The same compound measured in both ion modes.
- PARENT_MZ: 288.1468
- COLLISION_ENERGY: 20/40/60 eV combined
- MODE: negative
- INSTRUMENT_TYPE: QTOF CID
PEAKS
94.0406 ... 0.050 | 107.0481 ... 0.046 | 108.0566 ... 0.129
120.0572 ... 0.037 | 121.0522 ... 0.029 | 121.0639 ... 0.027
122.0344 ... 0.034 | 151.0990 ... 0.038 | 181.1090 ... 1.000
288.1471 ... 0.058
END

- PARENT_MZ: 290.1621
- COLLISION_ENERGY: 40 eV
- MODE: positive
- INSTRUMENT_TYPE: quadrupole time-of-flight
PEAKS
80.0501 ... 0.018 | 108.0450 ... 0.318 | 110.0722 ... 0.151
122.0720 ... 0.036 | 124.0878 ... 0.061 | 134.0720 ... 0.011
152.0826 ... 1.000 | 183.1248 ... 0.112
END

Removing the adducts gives 289.1541 from 288.1468 as [M-H]-; 289.1548 from 290.1621 as [M+H]+.
Give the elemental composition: C14H19N5O2
Write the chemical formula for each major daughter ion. from the [M+H]+ precursor, 183.1248 C8H15N4O+, 152.0826 C7H10N3O+, 124.0878 C6H10N3+, 110.0722 C5H8N3+, 108.0450 C6H6NO+
Enter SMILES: c1(C2CCOC2CN(C)C(=O)c2c[nH]cc2C)ncn[nH]1
What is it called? N,4-dimethyl-N-{[(2S,3S)-3-(1H-1,2,4-triazol-5-yl)oxolan-2-yl]methyl}-1H-pyrrole-3-carboxamide
